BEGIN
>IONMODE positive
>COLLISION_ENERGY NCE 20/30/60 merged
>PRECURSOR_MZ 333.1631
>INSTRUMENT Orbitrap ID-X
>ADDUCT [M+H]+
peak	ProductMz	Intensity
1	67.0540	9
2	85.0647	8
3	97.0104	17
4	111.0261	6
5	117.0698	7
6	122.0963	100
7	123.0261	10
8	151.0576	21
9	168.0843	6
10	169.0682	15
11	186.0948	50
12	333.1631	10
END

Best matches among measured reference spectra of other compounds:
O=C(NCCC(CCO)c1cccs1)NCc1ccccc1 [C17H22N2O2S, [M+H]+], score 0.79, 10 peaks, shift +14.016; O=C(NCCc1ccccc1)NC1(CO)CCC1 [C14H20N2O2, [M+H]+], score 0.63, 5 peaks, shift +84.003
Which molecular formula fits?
C18H24N2O2S
Note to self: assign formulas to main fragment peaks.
186.0948 C9H16NOS+; 169.0682 C9H13OS+; 151.0576 C9H11S+; 123.0261 C7H7S+; 122.0963 C8H12N+; 97.0104 C5H5S+; 85.0647 C5H9O+; 67.0540 C5H7+
Tentative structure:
Cc1ccc(NC(=O)NCCC(CCO)c2cccs2)cc1C
